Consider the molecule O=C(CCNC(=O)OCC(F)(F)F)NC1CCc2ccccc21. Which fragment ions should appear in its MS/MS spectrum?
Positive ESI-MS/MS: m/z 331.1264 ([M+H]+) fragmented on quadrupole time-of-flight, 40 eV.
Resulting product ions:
peak_mz=70.029 h=3 | peak_mz=91.055 h=5 | peak_mz=98.024 h=9 | peak_mz=115.055 h=12 | peak_mz=117.070 h=100 | peak_mz=156.027 h=15
